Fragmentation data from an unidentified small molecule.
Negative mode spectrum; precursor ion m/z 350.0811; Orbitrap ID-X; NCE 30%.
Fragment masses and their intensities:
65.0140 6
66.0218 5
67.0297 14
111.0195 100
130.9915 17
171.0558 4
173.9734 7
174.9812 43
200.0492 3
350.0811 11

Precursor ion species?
[M-H]-
Determine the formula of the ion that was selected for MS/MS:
C15H16N3O5S-
Fragment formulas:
200.0492 C7H10N3O2S-, 174.9812 C4H3N2O4S-, 173.9734 C4H2N2O4S-, 130.9915 C3H3N2O2S-, 111.0195 C4H3N2O2-, 67.0297 C3H3N2-, 66.0218 C3H2N2-, 65.0140 C3HN2-
What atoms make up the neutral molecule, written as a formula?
C15H17N3O5S
Q: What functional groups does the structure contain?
carboxylic acid, methoxy, sulfonamide, benzene ring, pyrazole
Any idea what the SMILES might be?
COc1ccccc1CN(C1CC1)S(=O)(=O)c1[nH]ncc1C(=O)O
